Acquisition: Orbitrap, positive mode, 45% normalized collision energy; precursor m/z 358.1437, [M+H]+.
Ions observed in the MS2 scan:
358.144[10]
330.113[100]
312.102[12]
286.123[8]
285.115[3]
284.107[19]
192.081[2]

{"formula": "C23H19NO3", "smiles": "CCOC(=O)Cc1cc(-c2ccccc2O)nc2ccc3ccccc3c12"}
